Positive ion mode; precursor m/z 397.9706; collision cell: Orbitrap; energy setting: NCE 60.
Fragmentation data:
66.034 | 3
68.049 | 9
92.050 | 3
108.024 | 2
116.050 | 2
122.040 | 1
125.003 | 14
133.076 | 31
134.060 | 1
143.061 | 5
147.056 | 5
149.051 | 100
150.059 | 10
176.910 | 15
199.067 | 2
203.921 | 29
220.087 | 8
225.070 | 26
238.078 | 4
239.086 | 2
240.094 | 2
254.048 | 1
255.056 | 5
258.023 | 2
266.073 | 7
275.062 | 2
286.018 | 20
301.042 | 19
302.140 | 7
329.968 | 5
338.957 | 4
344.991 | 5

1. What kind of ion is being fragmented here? [M+H]+
2. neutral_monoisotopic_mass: 396.9629
3. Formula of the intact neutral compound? C15H10BrClFN3O2
4. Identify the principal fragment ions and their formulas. 329.968 C14H6BrFN3O+, 301.042 C15H9ClFN3O+, 286.018 C14H6ClFN3O+, 266.073 C15H9FN3O+, 203.921 C6H4BrClN+, 150.059 C8H7FN2+, 149.051 C8H6FN2+, 133.076 C8H9N2+
5. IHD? 11
6. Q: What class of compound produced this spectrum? Benzene and substituted derivatives / Benzoic acids and derivatives
7. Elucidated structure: Cn1cnc2c(F)c(Nc3ccc(Br)cc3Cl)c(C(=O)O)cc21
